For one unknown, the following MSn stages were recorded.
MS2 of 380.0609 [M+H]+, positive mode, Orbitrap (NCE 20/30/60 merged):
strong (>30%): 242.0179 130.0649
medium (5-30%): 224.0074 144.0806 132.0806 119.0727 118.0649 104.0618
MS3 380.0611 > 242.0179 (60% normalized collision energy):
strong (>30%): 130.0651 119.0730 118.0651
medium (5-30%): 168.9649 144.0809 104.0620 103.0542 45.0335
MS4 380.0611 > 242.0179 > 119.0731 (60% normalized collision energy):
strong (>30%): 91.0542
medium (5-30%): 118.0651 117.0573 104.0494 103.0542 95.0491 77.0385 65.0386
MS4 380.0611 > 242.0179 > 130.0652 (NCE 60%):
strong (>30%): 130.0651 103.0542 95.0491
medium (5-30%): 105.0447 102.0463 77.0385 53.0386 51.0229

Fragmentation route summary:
C16H19BrN3O3+ -(C6H6N2O2)-> C10H13BrNO+ -(CH5BrO)-> C9H8N+
Question: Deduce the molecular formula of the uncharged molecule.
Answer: C16H18BrN3O3
Question: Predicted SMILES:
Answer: Cc1cc(CNC(=O)N2CCOC(c3ccccc3Br)C2)on1
